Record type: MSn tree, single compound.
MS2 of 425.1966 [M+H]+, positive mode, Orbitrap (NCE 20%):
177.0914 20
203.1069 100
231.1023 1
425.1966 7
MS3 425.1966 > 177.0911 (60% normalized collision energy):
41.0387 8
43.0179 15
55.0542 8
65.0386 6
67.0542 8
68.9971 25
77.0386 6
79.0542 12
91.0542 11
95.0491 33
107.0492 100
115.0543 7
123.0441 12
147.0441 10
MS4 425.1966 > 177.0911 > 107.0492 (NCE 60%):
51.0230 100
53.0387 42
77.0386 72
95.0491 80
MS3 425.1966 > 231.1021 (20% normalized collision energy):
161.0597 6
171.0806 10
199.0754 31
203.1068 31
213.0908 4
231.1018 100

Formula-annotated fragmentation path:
C25H29O6+ -(C14H16O4)-> C11H13O2+ -(C4H6O)-> C7H7O+
C25H29O6+ -(C11H14O3)-> C14H15O3+
What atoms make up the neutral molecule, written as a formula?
C25H28O6
Which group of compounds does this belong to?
Phenylpropanoids and polyketides / Stilbenes
Structure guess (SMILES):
COc1c(CC(=O)c2cc3c(cc2O)OC(C)(C)C(O)C3)ccc2c1C=CC(C)(C)O2
Substance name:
Dihydromunduletone
